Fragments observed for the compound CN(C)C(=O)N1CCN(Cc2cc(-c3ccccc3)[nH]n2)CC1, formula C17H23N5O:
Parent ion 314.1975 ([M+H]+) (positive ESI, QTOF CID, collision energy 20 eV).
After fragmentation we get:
weak | 115.087 [C5H11N2O+]
medium | 113.071 [C5H9N2O+],157.077 [C10H9N2+],158.129 [C7H16N3O+],241.145 [C14H17N4+]
strong | 269.140 [C15H17N4O+],314.198 [C17H24N5O+]
Ion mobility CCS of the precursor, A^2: 180.9
